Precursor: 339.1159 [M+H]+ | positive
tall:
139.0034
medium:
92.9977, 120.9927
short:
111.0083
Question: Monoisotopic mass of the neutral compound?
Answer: 338.1078
Question: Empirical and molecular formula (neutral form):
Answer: C16H16F2N2O4
Question: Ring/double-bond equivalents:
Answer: 9
Question: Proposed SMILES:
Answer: CN(C)C(CNC(=O)c1cc(C(=O)O)co1)c1c(F)cccc1F
Question: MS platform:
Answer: Bruker timsTOF Pro 2
Question: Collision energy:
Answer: 40 eV
Question: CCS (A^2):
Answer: 176.3
